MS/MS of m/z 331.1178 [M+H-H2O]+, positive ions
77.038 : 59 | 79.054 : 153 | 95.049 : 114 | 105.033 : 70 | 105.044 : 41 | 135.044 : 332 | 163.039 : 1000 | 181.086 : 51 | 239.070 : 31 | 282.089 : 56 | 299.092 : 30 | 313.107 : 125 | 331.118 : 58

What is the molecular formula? C18H20O7
Notable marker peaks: 135.044 = methylenedioxybenzyl or methoxybenzoyl, 77.038 = phenyl
Annotation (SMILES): COc1cc(C(O)c2cc3c(cc2CO)OCO3)cc(OC)c1OC
Instrument: Orbitrap ID-X
Collision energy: stepped or merged NCE 15/20/60
